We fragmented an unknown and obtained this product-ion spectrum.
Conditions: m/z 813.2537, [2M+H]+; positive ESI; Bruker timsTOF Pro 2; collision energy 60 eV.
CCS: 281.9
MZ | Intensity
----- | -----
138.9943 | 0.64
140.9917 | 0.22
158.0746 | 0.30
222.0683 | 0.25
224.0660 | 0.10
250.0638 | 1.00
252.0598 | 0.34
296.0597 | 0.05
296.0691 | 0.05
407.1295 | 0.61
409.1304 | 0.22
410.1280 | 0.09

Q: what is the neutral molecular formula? C19H23ClN4O2S. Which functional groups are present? amide; benzene ring; piperidine; aryl chloride. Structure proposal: CC(C)Cc1nnc(NC(=O)C2CCCN(C(=O)c3ccc(Cl)cc3)C2)s1.
